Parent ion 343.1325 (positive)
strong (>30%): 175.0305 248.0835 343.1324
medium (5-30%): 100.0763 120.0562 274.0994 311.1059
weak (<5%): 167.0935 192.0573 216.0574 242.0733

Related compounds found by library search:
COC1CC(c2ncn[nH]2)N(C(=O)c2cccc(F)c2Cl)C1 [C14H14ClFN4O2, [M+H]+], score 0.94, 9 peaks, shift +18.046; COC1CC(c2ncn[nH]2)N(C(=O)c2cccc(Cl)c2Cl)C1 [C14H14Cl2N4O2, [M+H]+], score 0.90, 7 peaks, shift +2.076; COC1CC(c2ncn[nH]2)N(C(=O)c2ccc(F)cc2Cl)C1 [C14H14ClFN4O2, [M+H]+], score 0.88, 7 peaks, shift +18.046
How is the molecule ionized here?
[M+H]+
Possible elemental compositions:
C8H19F5N6OS (-2.6 ppm), C16H15FN6O2 (+3.4 ppm), C24H16F2 (+9.4 ppm); 74 CHNOPSFCl formulas within 10 ppm
Composition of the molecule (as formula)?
C16H15FN6O2
Major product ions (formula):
311.1059 C15H12FN6O+; 274.0994 C14H13FN3O2+; 248.0835 C12H11FN3O2+; 175.0305 C9H4FN2O+; 120.0562 C6H6N3+
What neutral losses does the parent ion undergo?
CH4O (methanol) to 311.1059
What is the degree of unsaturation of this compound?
12
Elucidated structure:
COC1CC(c2ncn[nH]2)N(C(=O)c2cc3nccnc3cc2F)C1
Instrument:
Bruker timsTOF Pro 2
CE:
20 eV
CCS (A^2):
179.0
